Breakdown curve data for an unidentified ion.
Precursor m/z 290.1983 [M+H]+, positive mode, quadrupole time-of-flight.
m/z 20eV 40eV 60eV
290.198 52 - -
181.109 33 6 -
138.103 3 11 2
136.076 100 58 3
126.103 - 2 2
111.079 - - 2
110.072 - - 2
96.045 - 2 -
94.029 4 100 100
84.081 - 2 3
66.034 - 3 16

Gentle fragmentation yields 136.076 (C8H10NO+) as the main ion, while stronger fragmentation makes 94.029 (C5H4NO+) the main ion.
1. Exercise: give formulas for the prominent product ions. 181.109 C8H13N4O+, 138.103 C7H12N3+, 136.076 C8H10NO+, 94.029 C5H4NO+, 66.034 C4H4N+
2. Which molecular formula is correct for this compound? C15H23N5O
3. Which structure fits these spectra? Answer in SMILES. CC(C)c1nnc(CNC(=O)c2cccn2C(C)C)n1C
